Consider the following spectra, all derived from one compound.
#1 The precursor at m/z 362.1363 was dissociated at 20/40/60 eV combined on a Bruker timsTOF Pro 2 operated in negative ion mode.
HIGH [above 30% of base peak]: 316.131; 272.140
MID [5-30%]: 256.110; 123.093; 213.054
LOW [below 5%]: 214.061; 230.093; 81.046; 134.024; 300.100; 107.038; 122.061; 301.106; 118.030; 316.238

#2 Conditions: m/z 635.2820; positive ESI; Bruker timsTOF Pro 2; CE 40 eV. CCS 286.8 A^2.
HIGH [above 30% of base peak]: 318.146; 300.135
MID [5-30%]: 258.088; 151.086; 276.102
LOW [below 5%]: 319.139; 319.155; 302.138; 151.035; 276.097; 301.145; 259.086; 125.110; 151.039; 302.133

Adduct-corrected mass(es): 317.1381 from 362.1363 as [M+HCOO]-; 317.1374 from 635.2820 as [2M+H]+.
1. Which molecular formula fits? C16H19N3O4
2. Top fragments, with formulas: from the [M+HCOO]- precursor, 316.131 C16H18N3O4-; 272.140 C15H18N3O2-; 256.110 C14H14N3O2-; 214.061 C11H8N3O2-; 123.093 C7H11N2-
3. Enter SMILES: CC(C)n1cc(C(=O)Nc2ccc(C(=O)O)c(OC)c2)c(C)n1
